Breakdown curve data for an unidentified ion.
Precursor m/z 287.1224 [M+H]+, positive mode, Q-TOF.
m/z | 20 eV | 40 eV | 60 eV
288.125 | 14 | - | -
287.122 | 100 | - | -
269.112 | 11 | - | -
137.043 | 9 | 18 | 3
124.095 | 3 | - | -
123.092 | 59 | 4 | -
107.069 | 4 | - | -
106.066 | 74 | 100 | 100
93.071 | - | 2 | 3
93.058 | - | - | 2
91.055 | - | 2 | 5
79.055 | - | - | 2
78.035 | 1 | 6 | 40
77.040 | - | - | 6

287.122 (C16H19N2OS+) rules the low-energy spectrum, and 106.066 (C7H8N+) rules the high-energy one.
Key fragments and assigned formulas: 269.112 C16H17N2S+; 137.043 C8H9S+; 123.092 C7H11N2+; 106.066 C7H8N+; 78.035 C5H4N+
Composition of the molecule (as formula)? C16H18N2OS
Structure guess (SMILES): Cc1ccccc1SCC(=O)NC(C)c1ccccn1
What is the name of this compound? 2-[(2-methylphenyl)sulfanyl]-N-[1-(pyridin-2-yl)ethyl]acetamide
